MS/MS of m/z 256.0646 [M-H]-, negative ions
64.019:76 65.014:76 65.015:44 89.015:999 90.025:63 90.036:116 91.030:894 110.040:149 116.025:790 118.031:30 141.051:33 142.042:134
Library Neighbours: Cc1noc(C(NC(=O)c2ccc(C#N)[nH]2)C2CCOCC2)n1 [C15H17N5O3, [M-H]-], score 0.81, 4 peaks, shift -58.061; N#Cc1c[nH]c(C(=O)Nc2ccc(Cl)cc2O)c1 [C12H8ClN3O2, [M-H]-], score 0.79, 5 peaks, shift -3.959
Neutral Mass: 257.0713
Formula: C12H8FN5O
Fragments: 110.040 C6H5FN-
Smiles: O=C(Nc1ccccc1F)c1ccc2nnnn2c1
Instrument: Bruker timsTOF Pro 2
Collision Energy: 60 eV
Ccs: 152.0
